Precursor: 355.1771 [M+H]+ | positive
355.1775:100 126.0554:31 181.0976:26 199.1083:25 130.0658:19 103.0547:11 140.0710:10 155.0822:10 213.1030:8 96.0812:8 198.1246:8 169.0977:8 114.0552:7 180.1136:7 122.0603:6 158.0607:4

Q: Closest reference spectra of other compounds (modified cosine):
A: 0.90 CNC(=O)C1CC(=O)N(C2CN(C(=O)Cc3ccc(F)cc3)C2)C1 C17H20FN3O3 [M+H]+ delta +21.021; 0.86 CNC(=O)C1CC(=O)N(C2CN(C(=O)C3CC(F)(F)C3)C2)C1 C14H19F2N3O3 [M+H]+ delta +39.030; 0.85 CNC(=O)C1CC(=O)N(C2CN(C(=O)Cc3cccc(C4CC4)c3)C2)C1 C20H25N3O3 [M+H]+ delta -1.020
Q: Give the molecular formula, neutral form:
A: C19H22N4O3
Q: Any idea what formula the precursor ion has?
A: C19H23N4O3+
Q: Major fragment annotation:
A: 213.1030 C13H13N2O+; 181.0976 C9H13N2O2+; 155.0822 C7H11N2O2+; 140.0710 C7H10NO2+; 130.0658 C9H8N+; 126.0554 C6H8NO2+; 103.0547 C8H7+; 96.0812 C6H10N+
Q: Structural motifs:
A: amide; lactam; nitrile; benzene ring
Q: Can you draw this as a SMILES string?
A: C1C(=O)N(C2CN(C(=O)Cc3ccccc3CC#N)C2)CC1C(=O)NC
Q: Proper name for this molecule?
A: 1-(1-{2-[2-(cyanomethyl)phenyl]acetyl}azetidin-3-yl)-N-methyl-5-oxopyrrolidine-3-carboxamide
Q: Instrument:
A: Bruker timsTOF Pro 2
Q: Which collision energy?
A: 20/40/60 eV combined
Q: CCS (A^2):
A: 178.6
